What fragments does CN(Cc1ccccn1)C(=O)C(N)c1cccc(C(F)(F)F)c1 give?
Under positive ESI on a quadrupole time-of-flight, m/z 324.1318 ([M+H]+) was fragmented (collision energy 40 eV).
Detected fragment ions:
strong (>30%): 174.0529 [C8H7F3N+] 123.0920 [C7H11N2+] 92.0499 [C6H6N+]
medium (5-30%): 279.1107 [C15H14F3N2+] 159.0420 [C8H6F3+] 127.0356 [C7H5F2+] 121.0764 [C7H9N2+] 80.0500 [C5H6N+]
weak (<5%): 307.1054 [C16H14F3N2O+] 236.0683 227.0796 [C11H10F3N2+] 94.0655 [C6H8N+]
